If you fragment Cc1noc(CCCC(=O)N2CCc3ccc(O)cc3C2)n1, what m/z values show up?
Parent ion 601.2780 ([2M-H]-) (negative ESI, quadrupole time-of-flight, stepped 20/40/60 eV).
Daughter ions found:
Big peaks: m/z 300.136 [C16H18N3O3-]
Mid-size peaks: m/z 95.025 [C4H3N2O-],146.062 [C9H8NO-],190.087 [C11H12NO2-],200.106
CCS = 242.6
